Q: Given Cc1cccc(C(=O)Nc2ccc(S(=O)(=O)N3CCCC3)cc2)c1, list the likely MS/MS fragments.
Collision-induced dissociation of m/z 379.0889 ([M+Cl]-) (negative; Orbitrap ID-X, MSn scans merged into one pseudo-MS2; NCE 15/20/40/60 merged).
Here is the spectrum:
343.1120:100[C18H19N2O3S-] 225.0787:4 209.0837:25 122.0241:17
